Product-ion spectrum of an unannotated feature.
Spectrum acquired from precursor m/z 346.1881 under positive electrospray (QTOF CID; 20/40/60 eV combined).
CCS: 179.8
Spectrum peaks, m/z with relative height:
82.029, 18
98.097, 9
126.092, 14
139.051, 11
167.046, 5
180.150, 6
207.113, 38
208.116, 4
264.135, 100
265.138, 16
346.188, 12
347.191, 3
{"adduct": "[M+H]+", "formula": "C17H23N5O3", "smiles": "Cc1cnn(CC2CCCCN2C(=O)Cn2ccc(=O)n(C)c2=O)c1"}
